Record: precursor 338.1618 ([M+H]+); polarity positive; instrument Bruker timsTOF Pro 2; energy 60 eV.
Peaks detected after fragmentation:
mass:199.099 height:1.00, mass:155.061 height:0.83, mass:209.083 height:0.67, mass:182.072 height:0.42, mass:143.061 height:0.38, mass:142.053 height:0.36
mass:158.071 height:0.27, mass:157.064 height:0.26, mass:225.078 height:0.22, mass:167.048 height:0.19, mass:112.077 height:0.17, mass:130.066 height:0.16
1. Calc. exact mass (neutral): 337.1539
2. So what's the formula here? C18H19N5O2
3. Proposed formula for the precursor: C18H20N5O2+
4. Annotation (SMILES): Cc1cc(NC(=O)C2(C)CCC(=O)NC2)nn1-c1cccc(C#N)c1
